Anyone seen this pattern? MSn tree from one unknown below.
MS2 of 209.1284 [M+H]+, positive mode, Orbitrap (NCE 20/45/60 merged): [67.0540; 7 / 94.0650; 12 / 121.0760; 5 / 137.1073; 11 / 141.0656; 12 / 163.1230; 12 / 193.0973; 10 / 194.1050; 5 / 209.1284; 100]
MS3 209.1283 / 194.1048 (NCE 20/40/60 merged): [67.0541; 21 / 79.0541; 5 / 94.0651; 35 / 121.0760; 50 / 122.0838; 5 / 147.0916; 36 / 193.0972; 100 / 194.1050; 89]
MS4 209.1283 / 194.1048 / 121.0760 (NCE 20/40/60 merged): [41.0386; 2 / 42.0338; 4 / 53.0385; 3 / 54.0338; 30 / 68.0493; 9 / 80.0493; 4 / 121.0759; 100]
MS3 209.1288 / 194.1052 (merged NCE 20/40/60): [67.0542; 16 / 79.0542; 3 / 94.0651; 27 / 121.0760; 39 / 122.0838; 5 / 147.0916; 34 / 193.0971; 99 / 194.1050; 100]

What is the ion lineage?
C11H17N2O2+, minus CH3 gives C10H14N2O2+, minus C3H5O2 gives C7H9N2+
Elemental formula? C11H16N2O2. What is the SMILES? CC(C)c1nc2c([nH]1)CC(C(=O)O)CC2.
